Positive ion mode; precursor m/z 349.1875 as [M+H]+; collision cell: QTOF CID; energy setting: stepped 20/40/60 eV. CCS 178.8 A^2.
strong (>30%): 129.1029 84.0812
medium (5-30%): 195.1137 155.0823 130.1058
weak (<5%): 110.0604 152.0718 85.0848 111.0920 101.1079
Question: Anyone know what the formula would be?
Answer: C17H24N4O4
Question: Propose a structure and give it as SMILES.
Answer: CC(=O)Nc1cccc(OCCNC(=O)NC2CCCCNC2=O)c1
